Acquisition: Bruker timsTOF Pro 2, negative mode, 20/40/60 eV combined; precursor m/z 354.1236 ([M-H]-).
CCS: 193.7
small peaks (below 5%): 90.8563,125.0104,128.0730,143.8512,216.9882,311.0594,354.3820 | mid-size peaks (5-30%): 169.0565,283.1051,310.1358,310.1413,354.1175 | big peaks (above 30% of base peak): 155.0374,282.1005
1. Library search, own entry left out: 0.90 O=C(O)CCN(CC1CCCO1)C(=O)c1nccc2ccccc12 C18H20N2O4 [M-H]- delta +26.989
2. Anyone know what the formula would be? C16H22ClN3O4
3. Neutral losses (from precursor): CO2 (carbon dioxide) to 310.1358
4. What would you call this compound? 3-{1-[5-chloro-2-(propan-2-yl)pyrimidin-4-yl]-N-(oxan-4-yl)formamido}propanoic acid
5. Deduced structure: CC(C)c1ncc(Cl)c(C(=O)N(CCC(=O)O)C2CCOCC2)n1
